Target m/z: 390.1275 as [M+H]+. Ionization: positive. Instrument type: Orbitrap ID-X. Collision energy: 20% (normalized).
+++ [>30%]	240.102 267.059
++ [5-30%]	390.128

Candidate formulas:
C16H24ClF4NOS (-0.3 ppm), C17H22F2NO5P (-0.4 ppm), C22H19N3O2S (+1.1 ppm), C17H20ClN7S (+3.3 ppm); 66 CHNOPSFCl formulas within 5 ppm
Formula:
C22H19N3O2S
Major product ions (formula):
267.059 C15H11N2OS+
Putative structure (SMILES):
COc1ccccc1-c1nc(=Nc2ccccc2)sn1-c1ccccc1OC
